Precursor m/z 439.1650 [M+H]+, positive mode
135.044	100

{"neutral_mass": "438.1580", "formula": "C27H22N2O4", "diagnostic_ions": "135.044 = methylenedioxybenzyl or methoxybenzoyl", "smiles": "c1cc(OC)ccc1C(=O)NN1C(=O)C2C3c4ccccc4C(C)(c4ccccc43)C2C1=O", "instrument": "Orbitrap ID-X", "collision_energy": "NCE 20"}
